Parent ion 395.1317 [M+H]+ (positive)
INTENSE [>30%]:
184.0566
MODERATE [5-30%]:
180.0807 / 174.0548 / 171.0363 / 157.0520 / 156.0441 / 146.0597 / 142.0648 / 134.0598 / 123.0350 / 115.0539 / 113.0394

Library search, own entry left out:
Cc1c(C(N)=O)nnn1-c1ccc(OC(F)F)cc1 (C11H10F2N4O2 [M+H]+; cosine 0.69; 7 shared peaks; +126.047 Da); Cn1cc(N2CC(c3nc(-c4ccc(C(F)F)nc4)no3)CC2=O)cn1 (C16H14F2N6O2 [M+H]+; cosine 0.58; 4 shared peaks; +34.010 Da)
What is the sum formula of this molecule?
C21H16F2N4O2
Give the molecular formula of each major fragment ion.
142.0648 C10H8N+
Functional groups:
amide, benzene ring
Structure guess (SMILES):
Cc1c(C(=O)Nc2cccc3ccccc23)nnn1-c1ccc(OC(F)F)cc1
Which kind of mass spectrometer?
Orbitrap ID-X
Collision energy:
NCE 60%
